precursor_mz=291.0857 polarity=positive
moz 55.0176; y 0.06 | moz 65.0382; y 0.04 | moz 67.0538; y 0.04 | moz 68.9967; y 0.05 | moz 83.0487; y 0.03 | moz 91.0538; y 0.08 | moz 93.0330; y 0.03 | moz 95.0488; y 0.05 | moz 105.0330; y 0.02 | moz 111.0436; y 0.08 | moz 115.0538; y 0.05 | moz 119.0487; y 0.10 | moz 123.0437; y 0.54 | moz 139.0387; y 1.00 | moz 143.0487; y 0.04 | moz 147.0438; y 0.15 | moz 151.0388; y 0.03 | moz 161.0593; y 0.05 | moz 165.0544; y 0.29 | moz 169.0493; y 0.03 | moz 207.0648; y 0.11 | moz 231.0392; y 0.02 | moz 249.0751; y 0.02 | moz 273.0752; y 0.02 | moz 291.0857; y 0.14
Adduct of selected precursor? [M+H]+. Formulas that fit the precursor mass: C13H16F2O3S (-1.4 ppm), C15H14O6 (-2.1 ppm), C12H6N10 (+2.5 ppm), C6H13F3N6O2S (+3.9 ppm); 24 CHNOPSFCl formulas within 5 ppm. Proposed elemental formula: C15H14O6. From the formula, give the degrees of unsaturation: 9. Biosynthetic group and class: Shikimates and Phenylpropanoids / Flavonoids. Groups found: phenol, alcohol, benzene ring. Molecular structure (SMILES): Oc1cc(O)c2c(c1)OC(c1ccc(O)c(O)c1)C(O)C2. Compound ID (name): (+)-catechin. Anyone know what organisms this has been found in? Camellia sinensis, Vitis vinifera and others. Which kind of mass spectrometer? Orbitrap ID-X. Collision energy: merged NCE 15/20/60.
